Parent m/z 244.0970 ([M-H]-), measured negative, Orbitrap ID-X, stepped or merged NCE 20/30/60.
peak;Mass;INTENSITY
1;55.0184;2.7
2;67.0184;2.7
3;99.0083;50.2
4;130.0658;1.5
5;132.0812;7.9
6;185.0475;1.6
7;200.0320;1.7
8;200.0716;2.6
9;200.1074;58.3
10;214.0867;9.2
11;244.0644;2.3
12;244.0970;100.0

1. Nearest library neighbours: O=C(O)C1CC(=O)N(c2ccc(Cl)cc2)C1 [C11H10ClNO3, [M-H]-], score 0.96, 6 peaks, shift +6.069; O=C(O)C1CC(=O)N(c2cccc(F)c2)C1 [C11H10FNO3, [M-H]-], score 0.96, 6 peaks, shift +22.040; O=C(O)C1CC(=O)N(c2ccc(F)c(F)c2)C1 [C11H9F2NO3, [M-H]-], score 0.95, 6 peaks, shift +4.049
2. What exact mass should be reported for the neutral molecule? 245.1052
3. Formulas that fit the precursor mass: C8H16N5O2P (+0.5 ppm), C12H17F2NS (-2.9 ppm), C14H15NO3 (-3.7 ppm), C6H17ClFN5O2 (-4.9 ppm); 7 CHNOPSFCl formulas within 5 ppm
4. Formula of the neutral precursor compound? C14H15NO3
5. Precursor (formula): C14H14NO3-
6. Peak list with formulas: 214.0867 C13H12NO2-; 200.1074 C13H14NO-; 132.0812 C9H10N-; 99.0083 C4H3O3-
7. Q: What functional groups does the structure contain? carboxylic acid; lactam; benzene ring
8. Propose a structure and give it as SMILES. O=C(O)C1CC(=O)N(c2ccc3c(c2)CCC3)C1
